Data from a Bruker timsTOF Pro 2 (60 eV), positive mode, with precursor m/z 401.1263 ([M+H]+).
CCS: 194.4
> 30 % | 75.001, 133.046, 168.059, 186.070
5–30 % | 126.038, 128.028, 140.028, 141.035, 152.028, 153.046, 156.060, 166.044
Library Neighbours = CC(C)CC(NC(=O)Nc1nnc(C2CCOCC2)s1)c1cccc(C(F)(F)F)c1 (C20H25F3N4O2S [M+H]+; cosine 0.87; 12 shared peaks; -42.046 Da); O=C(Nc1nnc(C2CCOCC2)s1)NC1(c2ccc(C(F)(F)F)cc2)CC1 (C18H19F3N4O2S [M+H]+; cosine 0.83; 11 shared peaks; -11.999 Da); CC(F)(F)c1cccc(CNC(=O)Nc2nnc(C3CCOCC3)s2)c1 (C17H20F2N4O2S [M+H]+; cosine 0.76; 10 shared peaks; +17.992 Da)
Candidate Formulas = C15H13F5N8 (+1.7 ppm), C17H19F3N4O2S (+2.4 ppm), C14H18ClF5N6 (-2.8 ppm), C9H24ClF2N6O5P (-3.0 ppm); 183 CHNOPSFCl formulas within 10 ppm
Formula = C17H19F3N4O2S
Fragments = 168.059 C7H10N3S+, 140.028 C5H6N3S+, 128.028 C4H6N3S+
Rdbe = 9
Name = 3-[5-(oxan-4-yl)-1,3,4-thiadiazol-2-yl]-1-{1-[3-(trifluoromethyl)phenyl]ethyl}urea
Smiles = FC(F)(F)c1cccc(C(C)NC(=O)Nc2nnc(C3CCOCC3)s2)c1
